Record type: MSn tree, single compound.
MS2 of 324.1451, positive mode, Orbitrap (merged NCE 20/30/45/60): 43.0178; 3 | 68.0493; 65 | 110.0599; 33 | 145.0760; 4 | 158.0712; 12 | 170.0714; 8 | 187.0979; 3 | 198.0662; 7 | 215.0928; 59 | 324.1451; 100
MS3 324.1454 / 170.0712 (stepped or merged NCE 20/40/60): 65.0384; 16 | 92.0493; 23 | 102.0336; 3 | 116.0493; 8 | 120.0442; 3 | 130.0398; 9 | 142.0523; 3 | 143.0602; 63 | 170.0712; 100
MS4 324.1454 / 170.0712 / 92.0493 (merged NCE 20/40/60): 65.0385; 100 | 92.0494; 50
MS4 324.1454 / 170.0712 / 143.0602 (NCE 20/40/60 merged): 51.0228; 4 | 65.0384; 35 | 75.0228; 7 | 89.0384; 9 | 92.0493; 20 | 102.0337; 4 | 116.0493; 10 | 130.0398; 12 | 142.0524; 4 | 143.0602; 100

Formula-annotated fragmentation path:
C17H18N5O2+, minus C7H10N2O2 gives C10H8N3+, minus C4H2N2 gives C6H6N+
C17H18N5O2+, minus C7H10N2O2 gives C10H8N3+, minus CHN gives C9H7N2+
adduct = [M+H]+
formula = C17H17N5O2
smiles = Cc1noc(C)c1CN1CC(O)=C(c2nc3ccccc3[nH]2)C1=N
